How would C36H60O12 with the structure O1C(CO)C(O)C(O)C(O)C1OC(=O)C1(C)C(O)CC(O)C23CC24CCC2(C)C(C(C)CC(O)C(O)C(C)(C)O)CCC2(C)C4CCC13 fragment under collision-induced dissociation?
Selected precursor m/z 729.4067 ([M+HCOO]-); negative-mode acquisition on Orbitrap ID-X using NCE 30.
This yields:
59.0133,39 [C2H3O2-]
71.0133,20 [C3H3O2-]
89.0238,38 [C3H5O3-]
95.0133,2 [C5H3O2-]
101.0238,37 [C4H5O3-]
113.0239,21 [C5H5O3-]
119.0344,21 [C4H7O4-]
131.0345,3 [C5H7O4-]
143.0342,4 [C6H7O4-]
161.0449,7 [C6H9O5-]
179.0553,10 [C6H11O6-]
207.0490,2 [C7H11O7-]
503.3357,17 [C30H47O6-]
521.3466,100 [C30H49O7-]
563.3561,2 [C32H51O8-]
